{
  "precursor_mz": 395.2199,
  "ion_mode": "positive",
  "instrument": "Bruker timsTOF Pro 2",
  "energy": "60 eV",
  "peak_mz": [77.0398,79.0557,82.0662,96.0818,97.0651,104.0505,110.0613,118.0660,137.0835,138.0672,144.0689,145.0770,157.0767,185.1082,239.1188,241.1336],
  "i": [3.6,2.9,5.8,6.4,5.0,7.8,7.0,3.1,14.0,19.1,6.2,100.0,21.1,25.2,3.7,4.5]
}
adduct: [M+H]+
neutral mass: 394.2117
formula: C21H26N6O2
precursor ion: C21H27N6O2+
fragments: 185.1082 C12H13N2+, 157.0767 C10H9N2+, 145.0770 C9H9N2+
rdbe: 12
smiles: Cn1cc(CCC(=O)NC2CC(Cn3ccnc3-c3ccccc3)CC2O)nn1
